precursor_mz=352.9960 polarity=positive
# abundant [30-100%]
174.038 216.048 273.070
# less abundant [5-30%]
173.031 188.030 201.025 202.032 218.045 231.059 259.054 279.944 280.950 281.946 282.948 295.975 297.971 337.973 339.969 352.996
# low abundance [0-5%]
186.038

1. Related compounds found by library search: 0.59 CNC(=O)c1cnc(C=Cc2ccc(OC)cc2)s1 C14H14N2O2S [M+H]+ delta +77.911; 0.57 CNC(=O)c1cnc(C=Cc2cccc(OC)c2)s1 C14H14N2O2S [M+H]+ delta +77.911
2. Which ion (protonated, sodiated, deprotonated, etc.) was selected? [M+H]+
3. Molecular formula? C14H13BrN2O2S
4. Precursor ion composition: C14H14BrN2O2S+
5. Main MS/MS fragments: 280.950 C11H8BrNOS+; 273.070 C14H13N2O2S+; 216.048 C12H10NOS+
6. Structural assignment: O(C)c1ccc(C=Cc2ncc(C(=O)NC)s2)cc1Br
7. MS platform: Bruker timsTOF Pro 2
8. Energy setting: 40 eV
9. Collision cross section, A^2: 179.6
